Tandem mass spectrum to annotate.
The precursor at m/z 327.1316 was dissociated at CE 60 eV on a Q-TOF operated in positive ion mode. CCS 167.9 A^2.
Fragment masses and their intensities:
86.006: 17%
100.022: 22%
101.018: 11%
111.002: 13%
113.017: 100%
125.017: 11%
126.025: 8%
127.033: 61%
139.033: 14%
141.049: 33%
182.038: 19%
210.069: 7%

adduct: [M+H]+
neutral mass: 326.1235
precursor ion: C14H23N4OS2+
fragments: 182.038 C7H8N3OS+, 141.049 C6H9N2S+, 127.033 C5H7N2S+, 113.017 C4H5N2S+, 100.022 C4H6NS+
formula: C14H22N4OS2
rdbe: 6
smiles: O=C(NCC1CCSC1)N1CCCN(c2nccs2)CC1
